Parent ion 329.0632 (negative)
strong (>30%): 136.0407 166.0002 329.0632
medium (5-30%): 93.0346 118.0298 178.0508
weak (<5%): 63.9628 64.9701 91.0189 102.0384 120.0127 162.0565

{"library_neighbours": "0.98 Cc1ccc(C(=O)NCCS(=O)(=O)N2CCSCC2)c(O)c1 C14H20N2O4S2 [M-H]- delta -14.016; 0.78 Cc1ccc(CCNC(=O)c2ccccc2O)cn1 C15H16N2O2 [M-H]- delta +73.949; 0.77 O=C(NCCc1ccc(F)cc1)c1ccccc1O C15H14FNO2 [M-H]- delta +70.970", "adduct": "[M-H]-", "neutral_mass": "330.0708", "formula": "C13H18N2O4S2", "smiles": "O=C(NCCS(=O)(=O)N1CCSCC1)c1ccccc1O", "instrument": "Bruker timsTOF Pro 2", "collision_energy": "stepped 20/40/60 eV", "ccs": "167.9"}
